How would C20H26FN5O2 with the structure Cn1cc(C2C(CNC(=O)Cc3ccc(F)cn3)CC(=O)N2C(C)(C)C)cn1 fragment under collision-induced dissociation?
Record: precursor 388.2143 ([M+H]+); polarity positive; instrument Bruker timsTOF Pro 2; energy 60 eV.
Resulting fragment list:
Ion m/z: 110.040; 133.076; 161.071; 121.076; 138.035; 178.098; 95.061; 106.066
I: 1.00; 0.64; 0.41; 0.34; 0.20; 0.18; 0.18; 0.17
CCS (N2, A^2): 190.5
